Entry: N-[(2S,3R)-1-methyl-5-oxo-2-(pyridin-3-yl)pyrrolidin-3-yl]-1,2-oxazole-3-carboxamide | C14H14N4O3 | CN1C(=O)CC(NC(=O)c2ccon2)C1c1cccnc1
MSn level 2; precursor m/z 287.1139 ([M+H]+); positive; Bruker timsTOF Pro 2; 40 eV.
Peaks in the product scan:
STRONG, >30%: 118.0650 [C8H8N+], 175.0879 [C10H11N2O+]. MEDIUM, 5-30%: 78.0329 [C5H4N+], 91.0534, 93.0570 [C6H7N+], 117.0585 [C8H7N+], 146.0769, 147.0943, 159.0529, 161.0738, 162.0727, 218.0882.
